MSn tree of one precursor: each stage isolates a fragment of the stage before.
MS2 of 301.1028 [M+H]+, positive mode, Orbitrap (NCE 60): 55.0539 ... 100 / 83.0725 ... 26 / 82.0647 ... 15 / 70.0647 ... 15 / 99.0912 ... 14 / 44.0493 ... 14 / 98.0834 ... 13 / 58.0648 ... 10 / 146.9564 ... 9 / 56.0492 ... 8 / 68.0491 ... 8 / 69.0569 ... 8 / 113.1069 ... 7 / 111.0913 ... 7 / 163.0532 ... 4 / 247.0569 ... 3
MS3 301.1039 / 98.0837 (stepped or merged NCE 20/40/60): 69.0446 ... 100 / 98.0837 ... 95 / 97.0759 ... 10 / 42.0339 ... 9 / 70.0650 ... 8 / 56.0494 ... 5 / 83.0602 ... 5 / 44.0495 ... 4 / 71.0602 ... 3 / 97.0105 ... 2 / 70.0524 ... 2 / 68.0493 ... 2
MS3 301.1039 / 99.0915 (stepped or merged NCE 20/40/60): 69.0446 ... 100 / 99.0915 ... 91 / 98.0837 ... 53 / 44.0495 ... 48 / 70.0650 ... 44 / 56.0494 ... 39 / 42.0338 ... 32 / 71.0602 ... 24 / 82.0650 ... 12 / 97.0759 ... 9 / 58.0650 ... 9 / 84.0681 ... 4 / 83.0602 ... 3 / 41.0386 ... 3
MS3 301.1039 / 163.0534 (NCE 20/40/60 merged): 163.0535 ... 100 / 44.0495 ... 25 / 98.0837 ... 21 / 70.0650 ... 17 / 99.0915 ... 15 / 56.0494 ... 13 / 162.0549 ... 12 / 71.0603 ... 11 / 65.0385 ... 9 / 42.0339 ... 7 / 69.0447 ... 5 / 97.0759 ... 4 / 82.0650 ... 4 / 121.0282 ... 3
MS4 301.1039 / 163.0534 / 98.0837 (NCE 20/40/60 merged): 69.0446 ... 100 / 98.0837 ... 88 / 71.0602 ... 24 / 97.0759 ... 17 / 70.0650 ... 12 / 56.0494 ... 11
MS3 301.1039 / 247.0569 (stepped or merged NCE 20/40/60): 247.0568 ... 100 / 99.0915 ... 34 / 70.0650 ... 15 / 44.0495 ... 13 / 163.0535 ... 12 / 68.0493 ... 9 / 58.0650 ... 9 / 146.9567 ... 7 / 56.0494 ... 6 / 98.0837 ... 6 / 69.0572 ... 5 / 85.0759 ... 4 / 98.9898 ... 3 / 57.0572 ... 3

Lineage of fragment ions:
C13H21N2O2S2+, minus C8H11O2S2 gives C5H10N2+
C13H21N2O2S2+, minus C8H10O2S2 gives C5H11N2+
C13H21N2O2S2+, minus C8H10S gives C5H11N2O2S+, minus HO2S gives C5H10N2+
C13H21N2O2S2+, minus C4H6 gives C9H15N2O2S2+
Formula	C13H20N2O2S2
Smiles	O=S(=O)(c1cccs1)N1CCCN(C2CCC2)CC1
Name	1-cyclobutyl-4-(thiophen-2-ylsulfonyl)-1,4-diazepane
